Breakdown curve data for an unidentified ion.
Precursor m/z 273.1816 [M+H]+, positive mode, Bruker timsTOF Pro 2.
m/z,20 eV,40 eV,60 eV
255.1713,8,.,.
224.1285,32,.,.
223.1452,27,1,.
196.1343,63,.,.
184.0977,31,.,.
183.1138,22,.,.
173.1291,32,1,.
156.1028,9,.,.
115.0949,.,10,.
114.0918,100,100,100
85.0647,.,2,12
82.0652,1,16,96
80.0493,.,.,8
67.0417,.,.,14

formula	C13H24N2O4
name	1-(3-hydroxy-3-methylbutanoyl)-2-(methoxymethyl)-N-methylpyrrolidine-2-carboxamide
smiles	CNC(=O)C1(COC)CCCN1C(=O)CC(C)(C)O
